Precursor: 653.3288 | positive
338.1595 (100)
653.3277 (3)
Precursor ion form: [2M+Na]+. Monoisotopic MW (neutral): 315.1695. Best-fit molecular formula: C16H21N5O2. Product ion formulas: 338.1595 C16H21N5NaO2+. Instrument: Bruker timsTOF Pro 2. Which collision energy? 20/40/60 eV combined. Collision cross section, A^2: 263.5.
